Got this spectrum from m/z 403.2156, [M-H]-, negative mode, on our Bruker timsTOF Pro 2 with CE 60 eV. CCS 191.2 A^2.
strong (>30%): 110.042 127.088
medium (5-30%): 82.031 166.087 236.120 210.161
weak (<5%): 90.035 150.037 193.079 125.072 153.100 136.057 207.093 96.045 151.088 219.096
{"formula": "C21H29FN4O3", "smiles": "CCC(=O)N1CCCCC1C(=O)N1CCN(CC(=O)Nc2ccc(F)cc2)CC1"}
